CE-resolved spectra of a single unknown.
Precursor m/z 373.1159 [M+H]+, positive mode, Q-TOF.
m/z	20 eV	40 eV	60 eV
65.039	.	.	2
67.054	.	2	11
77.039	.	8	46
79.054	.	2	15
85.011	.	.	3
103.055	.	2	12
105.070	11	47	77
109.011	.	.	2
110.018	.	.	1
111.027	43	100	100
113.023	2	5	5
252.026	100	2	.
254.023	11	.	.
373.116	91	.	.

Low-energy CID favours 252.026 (C10H10N3OS2+), whereas high-energy CID favours 111.027 (C6H7S+).
Q: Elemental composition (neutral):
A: C18H20N4OS2
Q: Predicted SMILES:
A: s1cccc1CCn1cnnc1SCC(=O)NCc1ccccc1C
